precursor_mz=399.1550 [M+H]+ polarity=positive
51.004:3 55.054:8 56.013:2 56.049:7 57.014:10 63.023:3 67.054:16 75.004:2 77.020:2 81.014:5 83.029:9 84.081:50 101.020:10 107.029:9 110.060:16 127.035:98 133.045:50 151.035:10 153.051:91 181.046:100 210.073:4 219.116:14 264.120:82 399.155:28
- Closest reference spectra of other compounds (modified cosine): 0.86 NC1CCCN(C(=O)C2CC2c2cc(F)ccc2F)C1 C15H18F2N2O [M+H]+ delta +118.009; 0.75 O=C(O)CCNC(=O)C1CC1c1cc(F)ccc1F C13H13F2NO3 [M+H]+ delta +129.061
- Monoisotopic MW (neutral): 398.1476
- What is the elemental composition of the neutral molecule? C19H24F2N2O3S
- Formula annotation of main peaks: 264.120 C15H16F2NO+, 181.046 C10H7F2O+, 153.051 C9H7F2+, 133.045 C9H6F+, 127.035 C7H5F2+, 110.060 C6H8NO+, 84.081 C5H10N+, 67.054 C5H7+
- Anything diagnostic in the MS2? 84.081 = tetrahydropyridinium (piperidine type)
- Note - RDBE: 8
- What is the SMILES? O=C(C1CC1c1c(F)cccc1F)N1CCC(N2CCS(=O)(=O)CC2)CC1
- Instrument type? Orbitrap ID-X, MSn scans merged into one pseudo-MS2
- Which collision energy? NCE 20/30/40/60 merged
